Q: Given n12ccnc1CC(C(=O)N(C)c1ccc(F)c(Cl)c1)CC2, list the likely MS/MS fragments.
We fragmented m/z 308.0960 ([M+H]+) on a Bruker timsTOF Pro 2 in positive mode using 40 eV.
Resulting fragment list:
106.053 6 C6H6N2+, 119.061 7 C7H7N2+, 121.076 100 C7H9N2+, 149.071 4 C8H9N2O+, 308.096 7 C15H16ClFN3O+
Collision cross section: 170.5
